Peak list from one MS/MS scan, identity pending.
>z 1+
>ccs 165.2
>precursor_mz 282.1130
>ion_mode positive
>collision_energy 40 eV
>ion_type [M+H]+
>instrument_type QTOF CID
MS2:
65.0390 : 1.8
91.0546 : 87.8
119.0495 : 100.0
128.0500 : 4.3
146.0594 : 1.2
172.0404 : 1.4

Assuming [M+H]+, subtracting the adduct gives 282.1130 - 1.0073 = 281.1057 Da for the neutral.
Mass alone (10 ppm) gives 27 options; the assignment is C17H15NO3, error +1.9 ppm, RDBE 11.
Fragment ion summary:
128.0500 C9H6N+, loss of C8H10O3
119.0495 C8H7O+, loss of C9H9NO2
91.0546 C7H7+, loss of C10H9NO3; benzyl/tropylium
Spectrum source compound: Cc1ccccc1C(=O)N1CCc2cc(C(=O)O)ccc21, C17H15NO3.
